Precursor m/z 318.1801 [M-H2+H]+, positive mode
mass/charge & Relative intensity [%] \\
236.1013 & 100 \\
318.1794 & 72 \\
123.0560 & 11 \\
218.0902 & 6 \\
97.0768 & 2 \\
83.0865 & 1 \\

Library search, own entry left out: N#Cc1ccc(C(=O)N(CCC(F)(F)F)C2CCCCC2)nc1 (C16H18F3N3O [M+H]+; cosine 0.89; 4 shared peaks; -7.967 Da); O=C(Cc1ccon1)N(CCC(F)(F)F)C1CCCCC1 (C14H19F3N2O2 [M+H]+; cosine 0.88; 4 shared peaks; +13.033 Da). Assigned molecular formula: C17H25N3O3. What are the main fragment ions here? 236.1013 C11H14N3O3+; 218.0902 C11H12N3O2+; 123.0560 C6H7N2O+. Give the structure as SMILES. CCCOc1cccc(NCC(=O)NCC(=O)N2CCCC2)c1. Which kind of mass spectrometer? Bruker timsTOF Pro 2. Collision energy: 20 eV. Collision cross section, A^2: 171.8.
